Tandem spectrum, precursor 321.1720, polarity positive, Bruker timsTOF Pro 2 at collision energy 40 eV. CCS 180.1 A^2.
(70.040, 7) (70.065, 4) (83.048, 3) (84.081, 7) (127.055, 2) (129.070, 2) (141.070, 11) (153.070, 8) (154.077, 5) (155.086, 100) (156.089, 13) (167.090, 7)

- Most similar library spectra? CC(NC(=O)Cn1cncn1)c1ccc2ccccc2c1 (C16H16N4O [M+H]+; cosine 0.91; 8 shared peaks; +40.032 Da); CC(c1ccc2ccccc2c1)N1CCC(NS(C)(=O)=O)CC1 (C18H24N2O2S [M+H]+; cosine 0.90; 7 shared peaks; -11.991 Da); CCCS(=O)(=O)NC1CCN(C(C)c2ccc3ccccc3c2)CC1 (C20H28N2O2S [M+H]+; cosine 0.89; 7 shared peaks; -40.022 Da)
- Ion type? [M+H]+
- Formulas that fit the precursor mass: C19H20N4O (+3.2 ppm), C15H28O5S (-3.2 ppm), C15H26ClFN2O2 (-6.1 ppm); 28 CHNOPSFCl formulas within 10 ppm
- Suggest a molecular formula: C19H20N4O
- What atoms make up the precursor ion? C19H21N4O+
- Identify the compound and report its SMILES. CC(c1ccc2ccccc2c1)N(C(=O)Cn1cncn1)C1CC1
